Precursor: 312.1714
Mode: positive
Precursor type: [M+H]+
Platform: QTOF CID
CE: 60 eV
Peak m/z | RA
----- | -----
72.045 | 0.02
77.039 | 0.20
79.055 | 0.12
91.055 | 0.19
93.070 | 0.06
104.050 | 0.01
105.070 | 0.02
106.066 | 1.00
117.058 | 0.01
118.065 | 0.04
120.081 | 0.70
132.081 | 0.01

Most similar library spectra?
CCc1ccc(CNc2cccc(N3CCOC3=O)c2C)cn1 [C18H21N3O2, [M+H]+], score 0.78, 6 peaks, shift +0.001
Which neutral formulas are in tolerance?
C11H21N9S (+0.2 ppm), C18H21N3O2 (+2.4 ppm), C11H26FN5S2 (+8.9 ppm); 24 CHNOPSFCl formulas within 10 ppm
Provide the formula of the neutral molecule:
C18H21N3O2
Which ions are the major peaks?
120.081 C8H10N+, 118.065 C8H8N+, 106.066 C7H8N+, 93.070 C7H9+, 91.055 C7H7+, 79.055 C6H7+, 77.039 C6H5+
Characteristic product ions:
77.039 = phenyl
Does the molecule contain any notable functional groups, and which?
amide; aniline nitrogen; benzene ring
Structure, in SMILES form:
Cc1cccc(N(CCC(N)=O)CC(=O)Nc2ccccc2)c1
